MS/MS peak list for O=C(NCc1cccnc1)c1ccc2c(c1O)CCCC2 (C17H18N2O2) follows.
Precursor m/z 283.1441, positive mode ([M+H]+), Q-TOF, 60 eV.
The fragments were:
'80.0495','100' <C5H6N+>
'91.0545','14' <C7H7+>
'92.0498','19' <C6H6N+>
'93.0575','15' <C6H7N+>
'107.0496','8' <C7H7O+>
'109.0765','64' <C6H9N2+>
'132.0567','6' <C9H8O+>
'175.0755','15' <C11H11O2+>
